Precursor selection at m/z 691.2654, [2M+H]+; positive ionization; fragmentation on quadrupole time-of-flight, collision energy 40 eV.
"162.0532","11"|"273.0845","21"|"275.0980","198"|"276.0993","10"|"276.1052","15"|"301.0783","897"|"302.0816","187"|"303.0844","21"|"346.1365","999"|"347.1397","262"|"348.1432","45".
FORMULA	C18H17F2N3O2
GROUPS	amide, urea, benzene ring, aryl fluoride
SMILES	CCNC(=O)N1CCc2ccc(NC(=O)c3cccc(F)c3F)cc21
NAME	6-(2,3-difluorobenzamido)-N-ethyl-2,3-dihydro-1H-indole-1-carboxamide
